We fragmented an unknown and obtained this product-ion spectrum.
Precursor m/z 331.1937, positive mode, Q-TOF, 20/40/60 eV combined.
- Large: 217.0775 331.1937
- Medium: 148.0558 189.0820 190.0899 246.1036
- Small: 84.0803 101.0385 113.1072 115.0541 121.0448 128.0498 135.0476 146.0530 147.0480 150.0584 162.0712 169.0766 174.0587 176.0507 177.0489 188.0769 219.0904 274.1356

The [M+H]+ assignment implies a neutral mass of 331.1937 - 1.0073 = 330.1864 Da.
10 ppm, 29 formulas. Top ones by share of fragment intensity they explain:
C20H27ClN2 +0.4 ppm, 53%
C18H23FN4O +2.5 ppm, 95%
C8H21F3N10O +3.7 ppm, 75%
Assigned: C18H23FN4O; ppm error +2.5; rings + double bonds 9.
Peak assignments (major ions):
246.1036 C13H13FN3O+, loss of C5H11N
217.0775 C12H10FN2O+, loss of C6H14N2
190.0899 C11H11FN2+, loss of C7H13N2O
189.0820 C11H10FN2+, loss of C7H14N2O
176.0507 C10H7FNO+, loss of C8H17N3
169.0766 C11H9N2+, loss of C7H15FN2O
162.0712 C10H9FN+, loss of C8H15N3O
148.0558 C9H7FN+, loss of C9H17N3O
Candidate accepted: Cc1cc(C)n(-c2ccc(C(=O)N3CC(C)NC(C)C3)cc2F)n1, C18H23FN4O.
